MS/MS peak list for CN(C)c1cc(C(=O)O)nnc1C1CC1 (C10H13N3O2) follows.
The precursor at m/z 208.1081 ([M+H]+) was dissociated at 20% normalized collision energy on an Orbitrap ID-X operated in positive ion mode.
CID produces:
+++ (30-100%): [208.1081 [C10H14N3O2+]]
++ (5-30%): [95.0602]
+ (0-5%): [134.0964 147.0679 162.1027 [C9H12N3+]]
